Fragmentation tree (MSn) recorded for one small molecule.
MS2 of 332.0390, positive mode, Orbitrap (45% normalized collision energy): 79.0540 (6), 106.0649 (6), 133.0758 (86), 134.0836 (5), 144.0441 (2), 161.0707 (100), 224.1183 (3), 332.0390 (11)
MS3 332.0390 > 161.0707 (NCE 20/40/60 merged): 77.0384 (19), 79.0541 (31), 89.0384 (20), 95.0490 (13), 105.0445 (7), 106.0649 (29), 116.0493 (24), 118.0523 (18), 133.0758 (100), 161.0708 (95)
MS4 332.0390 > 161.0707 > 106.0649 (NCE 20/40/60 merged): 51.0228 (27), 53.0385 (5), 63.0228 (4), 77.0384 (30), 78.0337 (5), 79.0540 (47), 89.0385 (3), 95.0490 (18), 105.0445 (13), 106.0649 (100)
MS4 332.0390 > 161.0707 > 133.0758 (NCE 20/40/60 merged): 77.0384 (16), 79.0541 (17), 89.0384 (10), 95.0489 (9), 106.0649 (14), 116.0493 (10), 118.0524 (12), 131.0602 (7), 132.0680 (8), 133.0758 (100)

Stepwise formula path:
C15H15BrN3O+ -(C6H6BrN)-> C9H9N2O+ -(C2HNO)-> C7H8N+
C15H15BrN3O+ -(C6H6BrN)-> C9H9N2O+ -(CO)-> C8H9N2+
{"adduct": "[M+H]+", "formula": "C15H14BrN3O", "smiles": "O=C(Nc1ccccc1Br)c1ncnc2c1CCCC2", "name": "N-(2-Bromophenyl)-5,6,7,8-tetrahydroquinazoline-4-carboxamide"}
